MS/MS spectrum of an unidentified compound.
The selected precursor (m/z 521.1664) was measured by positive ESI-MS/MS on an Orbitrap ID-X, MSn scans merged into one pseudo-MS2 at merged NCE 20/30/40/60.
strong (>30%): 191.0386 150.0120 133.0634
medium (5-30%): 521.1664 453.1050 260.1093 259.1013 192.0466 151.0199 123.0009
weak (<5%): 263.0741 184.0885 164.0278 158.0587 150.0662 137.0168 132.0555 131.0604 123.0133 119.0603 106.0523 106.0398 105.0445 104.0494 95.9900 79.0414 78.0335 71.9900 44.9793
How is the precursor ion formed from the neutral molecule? [M+H]+. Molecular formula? C27H28N4O3S2. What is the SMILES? Cc1cc(OCc2nnc(SC3CCCC3)n2-c2cccnc2)ccc1-c1ccc(S(C)(=O)=O)cc1.
